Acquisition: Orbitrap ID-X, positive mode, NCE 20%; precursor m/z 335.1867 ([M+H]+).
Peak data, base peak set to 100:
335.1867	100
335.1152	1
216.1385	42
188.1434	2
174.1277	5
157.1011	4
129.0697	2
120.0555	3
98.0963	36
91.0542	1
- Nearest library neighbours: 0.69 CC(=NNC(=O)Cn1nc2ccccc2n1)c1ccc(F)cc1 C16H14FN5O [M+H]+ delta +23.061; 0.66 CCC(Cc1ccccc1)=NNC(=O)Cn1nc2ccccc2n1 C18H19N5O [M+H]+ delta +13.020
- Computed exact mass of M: 334.1794
- What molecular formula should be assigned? C20H22N4O
- What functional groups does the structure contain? amide, benzene ring
- SMILES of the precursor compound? O=C(Cn1nnc2ccccc21)N1CCCCCC1c1ccccc1
